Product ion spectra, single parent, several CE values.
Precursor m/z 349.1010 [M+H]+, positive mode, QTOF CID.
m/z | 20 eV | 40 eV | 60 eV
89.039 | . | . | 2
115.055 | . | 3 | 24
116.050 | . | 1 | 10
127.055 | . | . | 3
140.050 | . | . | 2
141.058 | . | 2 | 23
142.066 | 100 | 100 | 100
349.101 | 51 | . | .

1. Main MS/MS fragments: 142.066 C10H8N+, 141.058 C10H7N+
2. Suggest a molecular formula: C20H16N2O2S
3. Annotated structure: O=S(=O)(NCc1cccc2cccnc12)c1ccc2ccccc2c1
4. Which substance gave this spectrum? N-[(quinolin-8-yl)methyl]naphthalene-2-sulfonamide
